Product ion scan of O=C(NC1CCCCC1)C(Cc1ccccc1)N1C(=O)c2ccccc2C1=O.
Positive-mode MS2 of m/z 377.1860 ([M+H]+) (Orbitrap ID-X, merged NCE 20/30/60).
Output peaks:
100.112 (4) [C6H14N+] 103.054 (21) [C8H7+] 130.028 (6) [C8H4NO+] 205.064 (7) [C15H9O+] 223.075 (5) 232.075 (60) [C16H10NO+] 250.086 (100) [C16H12NO2+] 377.186 (17) [C23H25N2O3+]
